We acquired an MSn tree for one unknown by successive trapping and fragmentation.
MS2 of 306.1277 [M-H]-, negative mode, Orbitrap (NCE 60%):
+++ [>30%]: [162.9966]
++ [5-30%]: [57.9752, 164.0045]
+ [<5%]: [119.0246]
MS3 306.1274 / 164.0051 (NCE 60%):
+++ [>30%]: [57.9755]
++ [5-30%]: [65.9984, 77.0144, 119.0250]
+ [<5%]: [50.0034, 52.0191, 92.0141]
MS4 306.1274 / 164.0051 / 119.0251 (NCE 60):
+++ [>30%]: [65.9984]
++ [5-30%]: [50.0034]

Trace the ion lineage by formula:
C15H20N3O2S-, minus C8H16NO gives C7H4N2OS-, minus CHS gives C6H3N2O-
- Anyone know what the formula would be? C15H21N3O2S
- Structure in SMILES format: CCOc1ccc2nc(SCCN3CCOCC3)[nH]c2c1
- Annotated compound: Fabomotizole
